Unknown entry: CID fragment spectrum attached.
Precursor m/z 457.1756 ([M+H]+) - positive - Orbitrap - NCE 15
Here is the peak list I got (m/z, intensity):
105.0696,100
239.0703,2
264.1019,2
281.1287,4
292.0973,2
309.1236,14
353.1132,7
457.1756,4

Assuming [M+H]+, subtracting the adduct gives 457.1756 - 1.0073 = 456.1683 Da for the neutral.
128 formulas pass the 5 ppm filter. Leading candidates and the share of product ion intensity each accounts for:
C25H26F2N2O2S 0.0 ppm, 100%
C16H28F3N6O2PS -0.2 ppm, 100%
C27H24N2O5 -0.4 ppm, 100%
C14H27Cl2FN10O2 +0.8 ppm, 100%
C22H25ClN6O3 +1.4 ppm, 100%
Equal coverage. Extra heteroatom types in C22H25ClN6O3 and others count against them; C27H24N2O5 stands (-0.4 ppm, RDBE 17).
Interpretation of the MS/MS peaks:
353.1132 C19H17N2O5+, loss of C8H8
309.1236 C18H17N2O3+, loss of C9H8O2
281.1287 C17H17N2O2+, loss of C10H8O3
105.0696 C8H9+, loss of C19H16N2O5
Likely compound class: Benzenoids > Benzene and substituted derivatives > Biphenyls and derivatives
The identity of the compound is Cc1noc(-c2ccc(-c3ccc(CC(=O)O)cc3)cc2)c1NC(=O)OC(C)c1ccccc1, formula C27H24N2O5.
